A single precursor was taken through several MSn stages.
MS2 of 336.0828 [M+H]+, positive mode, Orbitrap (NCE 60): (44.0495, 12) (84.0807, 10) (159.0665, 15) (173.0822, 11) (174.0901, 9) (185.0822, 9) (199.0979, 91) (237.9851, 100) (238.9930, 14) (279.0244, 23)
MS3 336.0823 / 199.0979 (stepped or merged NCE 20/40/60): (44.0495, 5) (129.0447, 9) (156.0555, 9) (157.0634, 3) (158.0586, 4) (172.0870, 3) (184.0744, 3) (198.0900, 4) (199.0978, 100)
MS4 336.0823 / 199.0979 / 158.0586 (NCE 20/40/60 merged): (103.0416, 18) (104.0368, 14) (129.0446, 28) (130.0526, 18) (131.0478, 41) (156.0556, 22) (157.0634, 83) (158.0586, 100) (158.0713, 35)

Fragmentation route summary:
C14H19BrN5+, minus C3H8BrN gives C11H11N4+, minus C3H5 gives C8H6N4+
1. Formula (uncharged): C14H18BrN5
2. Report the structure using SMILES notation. CN1CCN(c2ncnc3c2c(Br)cn3C2CC2)CC1
